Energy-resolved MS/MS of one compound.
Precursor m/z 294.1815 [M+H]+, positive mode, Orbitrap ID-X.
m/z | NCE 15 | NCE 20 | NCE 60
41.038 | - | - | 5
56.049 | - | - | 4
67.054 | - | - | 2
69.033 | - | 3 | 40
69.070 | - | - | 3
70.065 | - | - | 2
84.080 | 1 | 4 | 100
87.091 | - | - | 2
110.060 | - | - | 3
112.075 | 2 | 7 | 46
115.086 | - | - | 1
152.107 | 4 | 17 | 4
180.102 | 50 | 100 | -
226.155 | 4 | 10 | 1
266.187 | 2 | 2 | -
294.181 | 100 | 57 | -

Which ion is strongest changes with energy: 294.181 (C15H24N3O3+) at the low end, 84.080 (C5H10N+) at the high end.
MS2 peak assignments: 180.102 C10H14NO2+, 152.107 C9H14NO+, 112.075 C6H10NO+, 84.080 C5H10N+, 69.033 C4H5O+
Elemental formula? C15H23N3O3
Structure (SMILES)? CC1C(=O)NCCN1C(=O)C1CCCN(C(=O)C2CC2)C1
